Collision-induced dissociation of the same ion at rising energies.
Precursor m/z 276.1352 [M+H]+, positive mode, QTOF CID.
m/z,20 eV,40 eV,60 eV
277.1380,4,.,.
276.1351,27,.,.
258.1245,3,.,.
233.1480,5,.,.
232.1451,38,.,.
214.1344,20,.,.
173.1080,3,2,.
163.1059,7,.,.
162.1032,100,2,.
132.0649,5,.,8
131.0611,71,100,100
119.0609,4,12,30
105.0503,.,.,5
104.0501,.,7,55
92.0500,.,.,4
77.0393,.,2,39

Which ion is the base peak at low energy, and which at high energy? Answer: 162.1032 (C9H12N3+) and 131.0611 (C8H7N2+), respectively.
Fragments	232.1451 C13H18N3O+, 214.1344 C13H16N3+, 162.1032 C9H12N3+, 131.0611 C8H7N2+, 119.0609 C7H7N2+, 104.0501 C7H6N+, 77.0393 C6H5+
Formula	C14H17N3O3
Smiles	CN(Cc1nc2ccccc2[nH]1)C(=O)C(C)(C)C(=O)O
Name	2-{[(1H-1,3-benzodiazol-2-yl)methyl](methyl)carbamoyl}-2,2-dimethylacetic acid
